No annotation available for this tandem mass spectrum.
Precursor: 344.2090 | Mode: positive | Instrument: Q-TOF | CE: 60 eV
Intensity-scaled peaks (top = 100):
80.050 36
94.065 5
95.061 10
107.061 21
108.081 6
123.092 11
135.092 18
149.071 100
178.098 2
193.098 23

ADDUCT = [M+H]+
NEUTRAL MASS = 343.2008
PRECURSOR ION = C18H26N5O2+
FRAGMENTS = 193.098 C10H13N2O2+, 149.071 C8H9N2O+, 135.092 C8H11N2+, 107.061 C6H7N2+, 80.050 C5H6N+
FORMULA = C18H25N5O2
RDBE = 9
GROUPS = amide; imidazole; pyrazole
SMILES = CCn1cnc2c1CCN(C(=O)c1nn(C)c3c1CC(C)OC3C)C2
